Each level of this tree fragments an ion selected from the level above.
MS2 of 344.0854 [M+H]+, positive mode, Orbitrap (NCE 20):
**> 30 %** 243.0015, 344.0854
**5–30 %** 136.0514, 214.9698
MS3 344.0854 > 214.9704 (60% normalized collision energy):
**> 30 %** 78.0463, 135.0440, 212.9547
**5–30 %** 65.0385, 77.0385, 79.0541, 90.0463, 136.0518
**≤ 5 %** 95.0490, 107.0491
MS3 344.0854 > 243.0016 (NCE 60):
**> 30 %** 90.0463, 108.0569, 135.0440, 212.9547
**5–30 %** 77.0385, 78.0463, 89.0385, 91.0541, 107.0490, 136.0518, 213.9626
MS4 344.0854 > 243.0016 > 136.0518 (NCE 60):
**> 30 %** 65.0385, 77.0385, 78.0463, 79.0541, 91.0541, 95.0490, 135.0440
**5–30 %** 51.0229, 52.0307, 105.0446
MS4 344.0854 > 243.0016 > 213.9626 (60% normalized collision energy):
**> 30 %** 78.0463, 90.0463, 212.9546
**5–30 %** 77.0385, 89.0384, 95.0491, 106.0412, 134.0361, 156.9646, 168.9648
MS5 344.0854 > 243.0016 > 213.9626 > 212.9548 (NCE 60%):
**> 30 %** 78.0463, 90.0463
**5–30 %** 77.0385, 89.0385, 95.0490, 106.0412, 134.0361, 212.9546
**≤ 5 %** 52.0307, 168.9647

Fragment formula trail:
C15H23BrNO3+ -(C7H15NO)-> C8H8BrO2+
C15H23BrNO3+ -(C5H11NO)-> C10H12BrO2+ -(C2H5)-> C8H7BrO2+ -(H)-> C8H6BrO2+
- Empirical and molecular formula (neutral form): C15H22BrNO3
- SMILES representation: CCOc1c(CNCC2CCCO2)cc(Br)cc1OC
